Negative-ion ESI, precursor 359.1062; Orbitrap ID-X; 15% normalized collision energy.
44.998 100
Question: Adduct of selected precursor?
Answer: [M+HCOO]-
Question: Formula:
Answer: C17H18N2O2S
Question: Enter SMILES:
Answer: CC(Cc1cc2ccccc2o1)NC(=O)NCc1cccs1
